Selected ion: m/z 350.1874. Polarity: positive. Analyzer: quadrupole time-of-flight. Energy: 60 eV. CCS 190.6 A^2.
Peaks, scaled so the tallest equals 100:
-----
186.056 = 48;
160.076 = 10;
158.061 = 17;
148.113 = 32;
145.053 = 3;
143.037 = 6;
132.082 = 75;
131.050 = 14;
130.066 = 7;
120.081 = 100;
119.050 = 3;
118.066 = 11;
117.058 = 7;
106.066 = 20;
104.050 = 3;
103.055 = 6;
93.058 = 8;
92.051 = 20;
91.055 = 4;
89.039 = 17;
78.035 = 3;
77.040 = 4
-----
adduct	[M+H]+
formula	C21H23N3O2
groups	amide, benzene ring, pyridine
smiles	CC(C)C(CNC(=O)c1cn(C)c(=O)c2ccccc12)c1cccnc1
